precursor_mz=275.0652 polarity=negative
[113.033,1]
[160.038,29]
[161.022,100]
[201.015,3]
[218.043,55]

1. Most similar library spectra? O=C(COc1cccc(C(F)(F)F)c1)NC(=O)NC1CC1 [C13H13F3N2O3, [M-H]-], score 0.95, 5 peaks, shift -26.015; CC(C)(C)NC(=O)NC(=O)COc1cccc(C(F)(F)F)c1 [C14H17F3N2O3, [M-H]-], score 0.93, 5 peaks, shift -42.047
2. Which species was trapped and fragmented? [M-H]-
3. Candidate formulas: C11H11F3N2O3 (+1.1 ppm), C9H16N4O2S2 (+3.7 ppm), C16H17ClS (-5.3 ppm); 39 CHNOPSFCl formulas within 10 ppm
4. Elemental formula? C11H11F3N2O3
5. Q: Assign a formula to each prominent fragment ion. 218.043 C9H7F3NO2-, 161.022 C7H4F3O-
6. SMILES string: CNC(=O)NC(=O)COc1cccc(C(F)(F)F)c1
7. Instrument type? Bruker timsTOF Pro 2
8. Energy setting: 20 eV
9. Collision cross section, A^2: 159.9
